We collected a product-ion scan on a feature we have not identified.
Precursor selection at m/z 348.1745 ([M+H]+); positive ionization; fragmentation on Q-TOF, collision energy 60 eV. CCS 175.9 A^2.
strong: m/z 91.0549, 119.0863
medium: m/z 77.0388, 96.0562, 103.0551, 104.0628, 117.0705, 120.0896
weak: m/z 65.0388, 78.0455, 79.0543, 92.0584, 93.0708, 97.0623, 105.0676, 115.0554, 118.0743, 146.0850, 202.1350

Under [M+H]+, neutral M equals 348.1745 - 1.0073 = 347.1672 Da.
51 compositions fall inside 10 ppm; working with C18H25N3O2S (+1.4 ppm; RDBE 8).
Given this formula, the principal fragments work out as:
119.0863 C9H11+, loss of C9H15N3O2S
117.0705 C9H9+, loss of C9H17N3O2S
104.0628 C8H8+, loss of C10H18N3O2S
103.0551 C8H7+, loss of C10H19N3O2S
96.0562 C4H6N3+, loss of C14H20O2S
91.0549 C7H7+, loss of C11H19N3O2S; benzyl/tropylium
77.0388 C6H5+, loss of C12H21N3O2S; phenyl
This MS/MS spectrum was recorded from Cc1cc(C)cc(CS(=O)(=O)c2nnc(C)n2C2CCCCC2)c1, which has the formula C18H25N3O2S.
